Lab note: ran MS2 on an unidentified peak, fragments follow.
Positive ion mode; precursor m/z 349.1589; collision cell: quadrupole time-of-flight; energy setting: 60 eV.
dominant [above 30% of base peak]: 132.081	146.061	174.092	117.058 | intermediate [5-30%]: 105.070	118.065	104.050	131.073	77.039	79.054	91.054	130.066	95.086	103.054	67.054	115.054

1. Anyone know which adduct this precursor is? [M+H]+
2. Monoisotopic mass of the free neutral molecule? 348.1508
3. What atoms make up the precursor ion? C18H25N2O3S+
4. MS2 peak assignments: 174.092 C11H12NO+, 146.061 C9H8NO+, 132.081 C9H10N+, 117.058 C8H7N+, 105.070 C8H9+
5. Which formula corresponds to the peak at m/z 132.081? C9H10N+
6. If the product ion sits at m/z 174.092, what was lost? C7H13NO2S
7. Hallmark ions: 91.054 = benzyl/tropylium, 77.039 = phenyl
8. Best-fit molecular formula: C18H24N2O3S
9. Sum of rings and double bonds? 8
10. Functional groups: amide, sulfonamide, benzene ring
11. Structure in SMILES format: CC(=O)N1CCCc2ccc(S(=O)(=O)NCC3CC=CCC3)cc21
